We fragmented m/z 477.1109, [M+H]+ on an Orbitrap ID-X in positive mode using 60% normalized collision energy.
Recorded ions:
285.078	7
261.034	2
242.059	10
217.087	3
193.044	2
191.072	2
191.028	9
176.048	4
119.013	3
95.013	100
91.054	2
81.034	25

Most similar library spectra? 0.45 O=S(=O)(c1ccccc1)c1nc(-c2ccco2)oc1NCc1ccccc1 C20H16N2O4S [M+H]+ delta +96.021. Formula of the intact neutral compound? C25H20N2O6S. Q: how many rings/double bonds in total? 17. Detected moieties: lactam; ketone; methoxy; benzene ring; furan; thiazole. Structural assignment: COc1ccc(OC)c(C2C(C(=O)c3ccco3)=C(O)C(=O)N2c2nc3ccc(C)cc3s2)c1.
